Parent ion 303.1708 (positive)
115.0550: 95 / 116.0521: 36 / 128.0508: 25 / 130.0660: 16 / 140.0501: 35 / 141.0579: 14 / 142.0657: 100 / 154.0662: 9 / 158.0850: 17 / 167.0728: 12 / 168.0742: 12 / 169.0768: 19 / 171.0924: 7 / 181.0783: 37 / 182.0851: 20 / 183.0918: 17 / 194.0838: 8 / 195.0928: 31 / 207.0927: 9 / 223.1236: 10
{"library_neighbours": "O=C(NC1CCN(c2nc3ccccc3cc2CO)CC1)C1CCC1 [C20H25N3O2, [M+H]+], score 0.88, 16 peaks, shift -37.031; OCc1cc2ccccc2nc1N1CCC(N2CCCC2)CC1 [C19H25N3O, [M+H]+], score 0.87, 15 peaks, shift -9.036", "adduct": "[M+H]+", "neutral_mass": "302.1630", "candidate_formulas": "C17H22N2O3 (+1.6 ppm), C14H26ClF3O (+3.6 ppm), C13H26F3O2P (+4.2 ppm), C10H19FN8O2 (+6.7 ppm); 21 CHNOPSFCl formulas within 10 ppm", "formula": "C17H22N2O3", "fragments": "181.0783 C12H9N2+; 142.0657 C10H8N+; 140.0501 C10H6N+", "groups": "alcohol; benzene ring; pyridine; piperidine", "smiles": "c12ccccc1nc(N1CCCC(OCCO)C1)c(CO)c2", "instrument": "Bruker timsTOF Pro 2", "collision_energy": "60 eV", "ccs": "167.9"}
